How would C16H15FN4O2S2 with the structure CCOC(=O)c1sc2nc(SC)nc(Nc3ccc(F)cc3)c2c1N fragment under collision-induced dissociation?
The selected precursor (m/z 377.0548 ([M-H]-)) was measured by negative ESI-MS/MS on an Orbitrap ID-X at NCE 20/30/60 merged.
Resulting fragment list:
ProductMz,I,ion
377.0536,1.00,C16H14FN4O2S2-
349.0224,0.36,C14H10FN4O2S2-
331.0118,0.51,C14H8FN4OS2-
303.0169,0.75,C13H8FN4S2-
256.0219,0.53,C9H10N3O2S2-
255.0140,0.36,C12H4FN4S-
102.0092,0.12,
57.9751,0.10,
